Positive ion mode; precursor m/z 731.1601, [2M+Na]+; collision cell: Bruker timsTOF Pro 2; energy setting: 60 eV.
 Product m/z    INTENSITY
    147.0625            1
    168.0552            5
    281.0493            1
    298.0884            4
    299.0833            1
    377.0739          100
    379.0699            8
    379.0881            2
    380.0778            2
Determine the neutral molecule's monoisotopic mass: 354.0850. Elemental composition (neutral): C16H16F2N2O3S. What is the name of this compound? N-[2-(2,6-difluorophenyl)ethyl]-3-methanesulfonamidobenzamide. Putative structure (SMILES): CS(=O)(=O)Nc1cccc(C(=O)NCCc2c(F)cccc2F)c1.
